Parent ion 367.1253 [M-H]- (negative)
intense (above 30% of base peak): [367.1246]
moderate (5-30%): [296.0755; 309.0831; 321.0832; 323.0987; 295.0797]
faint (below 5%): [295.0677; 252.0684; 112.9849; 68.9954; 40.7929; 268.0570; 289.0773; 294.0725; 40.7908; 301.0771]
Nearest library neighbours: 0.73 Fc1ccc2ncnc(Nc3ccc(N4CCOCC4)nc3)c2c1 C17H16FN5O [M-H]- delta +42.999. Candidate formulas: C21H18F2N2O2 (-2.9 ppm), C27H16N2 (+3.3 ppm), C10H22FN8O2PS (+4.8 ppm); 54 CHNOPSFCl formulas within 5 ppm. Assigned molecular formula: C21H18F2N2O2. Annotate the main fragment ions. 323.0987 C19H13F2N2O-, 321.0832 C19H11F2N2O-. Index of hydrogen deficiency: 13. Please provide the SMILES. Oc1c(F)cc(-c2cnccc2-c2ccc(N3CCOCC3)cc2)cc1F. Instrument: Orbitrap ID-X, MSn scans merged into one pseudo-MS2. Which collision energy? stepped or merged NCE 20/40/60.
